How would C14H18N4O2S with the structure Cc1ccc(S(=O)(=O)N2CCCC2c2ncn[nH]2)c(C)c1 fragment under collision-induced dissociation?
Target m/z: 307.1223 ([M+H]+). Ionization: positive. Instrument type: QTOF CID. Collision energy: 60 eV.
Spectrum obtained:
105.0707 999 C8H9+
77.0395 660 C6H5+
79.0554 550
103.0550 542 C8H7+
96.0568 275 C4H6N3+
120.0561 125 C6H6N3+
108.0564 86 C5H6N3+
122.0721 84 C6H8N3+
78.0349 77
137.0829 53 C6H9N4+
95.0610 39 C5H7N2+
82.0410 37 C3H4N3+
81.0458 27 C4H5N2+
107.0487 25
70.0410 23 C2H4N3+
